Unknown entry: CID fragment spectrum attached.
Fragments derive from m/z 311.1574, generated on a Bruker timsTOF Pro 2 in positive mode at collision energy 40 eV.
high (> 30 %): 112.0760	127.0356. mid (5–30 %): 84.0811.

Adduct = [M+H]+
Neutral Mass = 310.1493
Precursor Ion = C16H21F2N2O2+
Formula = C16H20F2N2O2
Groups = amide, lactam, benzene ring, aryl fluoride
Name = N-[(2,4-difluorophenyl)methyl]-N-ethyl-1-methyl-6-oxopiperidine-2-carboxamide
Smiles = CCN(Cc1ccc(F)cc1F)C(=O)C1CCCC(=O)N1C
